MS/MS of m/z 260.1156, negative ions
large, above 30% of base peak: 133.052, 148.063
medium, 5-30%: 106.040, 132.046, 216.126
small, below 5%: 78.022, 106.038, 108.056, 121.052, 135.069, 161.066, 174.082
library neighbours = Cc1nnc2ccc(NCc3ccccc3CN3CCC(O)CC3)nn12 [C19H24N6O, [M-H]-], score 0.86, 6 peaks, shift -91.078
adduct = [M-H]-
candidate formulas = C12H15N5O2 (+1.2 ppm), C7H16ClN9 (+4.4 ppm), C11H20ClN3O2 (-5.9 ppm); 11 CHNOPSFCl formulas within 10 ppm
formula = C12H15N5O2
smiles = Cc1nc2ccc(N3CCCC(C(=O)O)C3)nn2n1
instrument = Bruker timsTOF Pro 2
collision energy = 40 eV
ccs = 165.6
